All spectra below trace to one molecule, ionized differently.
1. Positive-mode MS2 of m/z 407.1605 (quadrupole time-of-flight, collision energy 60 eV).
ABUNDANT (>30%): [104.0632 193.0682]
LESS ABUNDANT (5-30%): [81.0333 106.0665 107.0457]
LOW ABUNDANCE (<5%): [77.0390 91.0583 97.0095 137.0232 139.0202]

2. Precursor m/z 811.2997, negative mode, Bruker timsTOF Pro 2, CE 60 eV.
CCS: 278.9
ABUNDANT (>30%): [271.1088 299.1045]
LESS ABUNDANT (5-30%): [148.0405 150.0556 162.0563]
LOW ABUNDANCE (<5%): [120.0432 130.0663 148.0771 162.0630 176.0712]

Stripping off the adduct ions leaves 406.1532 from 407.1605 as [M+H]+, 406.1535 from 811.2997 as [2M-H]-.
Question: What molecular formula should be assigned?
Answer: C23H22N2O5
Question: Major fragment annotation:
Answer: from the [M+H]+ precursor, 106.0665 C7H8N+; 104.0632 C8H8+; 81.0333 C5H5O+; 77.0390 C6H5+
Question: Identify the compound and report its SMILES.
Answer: CC1Oc2ccccc2N(CC(=O)N(Cc2ccc(O)cc2)Cc2ccco2)C1=O
